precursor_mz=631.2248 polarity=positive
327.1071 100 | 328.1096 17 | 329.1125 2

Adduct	[2M+Na]+
Formula	C14H16N4O4
Instrument	Bruker timsTOF Pro 2
Collision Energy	20 eV
Ccs	228.4
